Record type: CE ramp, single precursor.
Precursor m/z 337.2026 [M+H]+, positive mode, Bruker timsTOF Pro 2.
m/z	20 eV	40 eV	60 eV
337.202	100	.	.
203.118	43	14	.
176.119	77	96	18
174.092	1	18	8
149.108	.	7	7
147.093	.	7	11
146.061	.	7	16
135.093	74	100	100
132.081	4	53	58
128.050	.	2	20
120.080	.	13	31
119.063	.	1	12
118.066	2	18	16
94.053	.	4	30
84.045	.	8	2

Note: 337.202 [C20H25N4O+] is the top peak at low CE, replaced by 135.093 [C8H11N2+] once the energy is high.
Fragment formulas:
203.118 C12H15N2O+; 176.119 C10H14N3+; 174.092 C11H12NO+; 147.093 C9H11N2+; 146.061 C9H8NO+; 135.093 C8H11N2+; 132.081 C9H10N+; 128.050 C9H6N+
Based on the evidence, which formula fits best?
C20H24N4O
Proposed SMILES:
O=C(CCN1CCc2c(ncn2C2CC2)C1)N1CCc2ccccc21
Give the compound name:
3-{1-cyclopropyl-1H,4H,5H,6H,7H-imidazo[4,5-c]pyridin-5-yl}-1-(2,3-dihydro-1H-indol-1-yl)propan-1-one
